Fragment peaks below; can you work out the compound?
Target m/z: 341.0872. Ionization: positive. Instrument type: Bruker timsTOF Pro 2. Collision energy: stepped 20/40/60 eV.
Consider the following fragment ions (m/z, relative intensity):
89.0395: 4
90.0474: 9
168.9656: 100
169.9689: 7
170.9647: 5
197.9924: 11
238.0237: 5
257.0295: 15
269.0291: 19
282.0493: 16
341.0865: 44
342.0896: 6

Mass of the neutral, [M+H]+ basis: 341.0872 - 1.0073 = 340.0799 Da
The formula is C15H21BrN2O2 (+3.8 ppm, RDBE 6).
So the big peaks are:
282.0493 C13H17BrNO+, loss of C2H5NO
269.0291 C11H14BrN2O+, loss of C4H8O
257.0295 C10H14BrN2O+, loss of C5H8O
238.0237 C11H13BrN+, loss of C4H9NO2
197.9924 C8H9BrN+, loss of C7H13NO2
168.9656 C7H6Br+, loss of C8H16N2O2
90.0474 C7H6+, loss of C8H16BrN2O2
Substructures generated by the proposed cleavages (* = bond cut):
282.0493 *CN(Cc1cccc(Br)c1)C1CCOCC1
269.0291 *C(*)N(CC(=O)NC)Cc1cccc(Br)c1
257.0295 *N(CC(=O)NC)Cc1cccc(Br)c1
197.9924 *CN(*)Cc1cccc(Br)c1
Pretty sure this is C1COCCC1N(CC(=O)NC)Cc1cccc(Br)c1 - formula checks out as C15H21BrN2O2.
